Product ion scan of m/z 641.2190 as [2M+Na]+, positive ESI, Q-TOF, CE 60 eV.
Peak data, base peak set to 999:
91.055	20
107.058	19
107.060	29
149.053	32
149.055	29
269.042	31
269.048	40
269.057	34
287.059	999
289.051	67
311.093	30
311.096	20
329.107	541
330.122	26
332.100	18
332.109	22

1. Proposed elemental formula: C14H19N3O3S
2. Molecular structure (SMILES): C(C)Cc1nnc(NS(=O)(=O)c2ccc(CCC)cc2)o1
